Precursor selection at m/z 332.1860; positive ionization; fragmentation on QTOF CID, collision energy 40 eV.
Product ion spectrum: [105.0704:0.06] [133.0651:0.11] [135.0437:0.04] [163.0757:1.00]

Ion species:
[M+H]+
neutral_monoisotopic_mass:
331.1784
Precursor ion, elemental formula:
C19H26NO4+
What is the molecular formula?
C19H25NO4
Elucidated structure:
CC(C)(C(=O)NCC12CCCC1OCC2)c1ccc2c(c1)OCO2
